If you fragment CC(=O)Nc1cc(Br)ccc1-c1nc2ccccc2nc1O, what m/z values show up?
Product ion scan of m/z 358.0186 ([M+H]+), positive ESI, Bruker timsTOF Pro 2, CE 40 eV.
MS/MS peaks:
(208.087,22) "C13H10N3+", (209.096,999),
(220.088,139) "C14H10N3+", (236.082,65) "C14H10N3O+",
(237.090,671), (288.014,49) "C13H11BrN3+",
(316.008,85) "C14H11BrN3O+"
CCS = 171.0
